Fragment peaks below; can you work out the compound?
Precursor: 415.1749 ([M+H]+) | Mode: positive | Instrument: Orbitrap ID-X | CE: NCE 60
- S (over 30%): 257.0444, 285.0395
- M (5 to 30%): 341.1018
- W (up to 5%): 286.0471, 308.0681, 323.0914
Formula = C23H26O7
Class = Organoheterocyclic compounds / Benzopyrans
Name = Garcinone C
Smiles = CC(C)=CCc1c(O)cc2oc3cc(O)c(O)c(CCC(C)(C)O)c3c(=O)c2c1O
Main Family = Clusiaceae
